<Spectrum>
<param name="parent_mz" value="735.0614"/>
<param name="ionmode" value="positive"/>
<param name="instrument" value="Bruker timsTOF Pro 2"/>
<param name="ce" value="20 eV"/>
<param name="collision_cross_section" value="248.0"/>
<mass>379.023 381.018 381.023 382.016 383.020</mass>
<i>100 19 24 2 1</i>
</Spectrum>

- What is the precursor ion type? [2M+Na]+
- Neutral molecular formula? C13H13ClN4O4S
